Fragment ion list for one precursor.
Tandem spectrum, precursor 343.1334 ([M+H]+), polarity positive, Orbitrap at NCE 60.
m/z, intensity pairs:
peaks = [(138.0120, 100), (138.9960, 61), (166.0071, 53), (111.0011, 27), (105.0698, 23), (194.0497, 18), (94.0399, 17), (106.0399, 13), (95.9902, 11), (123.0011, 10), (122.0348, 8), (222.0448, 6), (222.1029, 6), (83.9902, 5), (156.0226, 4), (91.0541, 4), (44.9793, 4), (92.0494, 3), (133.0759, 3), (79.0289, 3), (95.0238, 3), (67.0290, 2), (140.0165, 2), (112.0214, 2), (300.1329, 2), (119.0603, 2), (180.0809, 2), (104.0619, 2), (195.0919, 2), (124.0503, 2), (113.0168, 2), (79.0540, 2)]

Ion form [M+H]+; neutral M computed as 343.1334 - 1.0073 = 342.1261.
The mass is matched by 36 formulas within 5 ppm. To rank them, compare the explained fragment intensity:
C16H18N6OS -0.5 ppm, 98%
C13H19FN6O2S -3.8 ppm, 96%
C10H17F3N6O4 -0.6 ppm, 61%
C11H21F2N4O4P -2.1 ppm, 61%
C11H18F4N6S +3.3 ppm, 59%
Given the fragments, C16H18N6OS is the most plausible formula (-0.5 ppm; RDBE 11).
Working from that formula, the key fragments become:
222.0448 C8H8N5OS+, loss of C8H11N
194.0497 C7H8N5S+, loss of C9H11NO
105.0698 C8H9+, loss of C8H10N6OS
95.9902 C4H2NS+, loss of C12H17N5O
83.9902 C3H2NS+, loss of C13H17N5O
Annotated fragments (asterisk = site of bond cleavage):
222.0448 *C(=O)CSc1ncnc2c1nnn2CC
194.0497 *CSc1ncnc2c1nnn2CC
105.0698 *CCc1ccccc1
The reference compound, CCn1nnc2c(SCC(=O)NCCc3ccccc3)ncnc21, has the formula C16H18N6OS.
